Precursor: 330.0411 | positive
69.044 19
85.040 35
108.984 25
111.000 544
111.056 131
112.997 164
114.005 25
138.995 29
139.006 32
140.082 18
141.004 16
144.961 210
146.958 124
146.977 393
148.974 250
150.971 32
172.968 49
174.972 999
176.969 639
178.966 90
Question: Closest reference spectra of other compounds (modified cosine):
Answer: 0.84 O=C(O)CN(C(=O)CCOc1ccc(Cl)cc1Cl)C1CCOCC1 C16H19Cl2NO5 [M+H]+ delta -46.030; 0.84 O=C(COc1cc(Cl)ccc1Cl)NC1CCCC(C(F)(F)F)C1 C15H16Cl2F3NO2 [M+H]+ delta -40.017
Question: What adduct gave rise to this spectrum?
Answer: [M+H]+
Question: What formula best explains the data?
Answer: C13H13Cl2N3O3
Question: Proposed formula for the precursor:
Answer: C13H14Cl2N3O3+
Question: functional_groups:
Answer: amide; benzene ring; aryl chloride
Question: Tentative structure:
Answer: Cc1noc(C(C)NC(=O)COc2cc(Cl)ccc2Cl)n1
Question: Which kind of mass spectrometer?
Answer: Bruker timsTOF Pro 2
Question: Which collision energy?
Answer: 40 eV
Question: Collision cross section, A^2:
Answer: 173.7
